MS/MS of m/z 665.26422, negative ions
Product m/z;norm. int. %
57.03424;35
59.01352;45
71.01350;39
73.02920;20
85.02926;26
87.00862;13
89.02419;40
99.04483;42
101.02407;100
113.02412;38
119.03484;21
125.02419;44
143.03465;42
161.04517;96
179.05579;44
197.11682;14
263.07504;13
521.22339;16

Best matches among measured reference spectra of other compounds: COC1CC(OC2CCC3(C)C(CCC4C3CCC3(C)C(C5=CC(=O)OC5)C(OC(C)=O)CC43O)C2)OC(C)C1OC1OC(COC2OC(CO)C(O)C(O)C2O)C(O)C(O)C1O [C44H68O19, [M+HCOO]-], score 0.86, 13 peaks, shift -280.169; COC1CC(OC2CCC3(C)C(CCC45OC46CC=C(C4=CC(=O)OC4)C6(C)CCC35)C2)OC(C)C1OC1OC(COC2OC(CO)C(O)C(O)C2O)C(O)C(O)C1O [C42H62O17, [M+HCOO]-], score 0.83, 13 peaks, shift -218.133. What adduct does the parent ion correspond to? [M-H]-. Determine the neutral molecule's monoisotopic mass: 666.2735. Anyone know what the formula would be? C29H46O17. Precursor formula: C29H45O17-. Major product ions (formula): 161.04517 C6H9O5-, 101.02407 C4H5O3-, 59.01352 C2H3O2-. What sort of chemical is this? Lipids and lipid-like molecules > Saccharolipids. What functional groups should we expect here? carboxylic acid; ester; alcohol; methoxy; glycoside. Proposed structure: C=CC(C)(CCC=C(C)C(=O)OC)OC1OC(COC(=O)CC(C)(O)CC(=O)O)C(OC2OC(CO)C(O)C(O)C2O)C(O)C1O. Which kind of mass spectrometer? Orbitrap ID-X. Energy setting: NCE 30.
